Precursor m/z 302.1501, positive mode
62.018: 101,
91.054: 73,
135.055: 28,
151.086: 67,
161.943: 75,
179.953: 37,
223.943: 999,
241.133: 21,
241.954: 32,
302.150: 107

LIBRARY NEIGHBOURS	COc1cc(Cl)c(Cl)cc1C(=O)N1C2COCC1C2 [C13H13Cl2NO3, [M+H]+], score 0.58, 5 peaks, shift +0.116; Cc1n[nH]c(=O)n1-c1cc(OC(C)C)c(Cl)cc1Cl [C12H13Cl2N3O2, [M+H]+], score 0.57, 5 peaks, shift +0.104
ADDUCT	[M+H]+
FORMULA	C16H19N3O3
INSTRUMENT	Orbitrap ID-X
COLLISION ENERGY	NCE 15
